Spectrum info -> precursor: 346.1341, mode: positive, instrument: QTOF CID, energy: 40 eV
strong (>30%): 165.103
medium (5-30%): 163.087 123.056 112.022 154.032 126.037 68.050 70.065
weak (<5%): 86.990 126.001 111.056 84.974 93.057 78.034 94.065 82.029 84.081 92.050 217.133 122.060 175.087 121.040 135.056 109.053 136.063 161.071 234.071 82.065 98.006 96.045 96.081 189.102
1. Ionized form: [M+H]+
2. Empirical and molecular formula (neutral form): C16H19N5O2S
3. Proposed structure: C1CCCN1c1ncccc1OC1CCN(C(=O)c2csnn2)C1
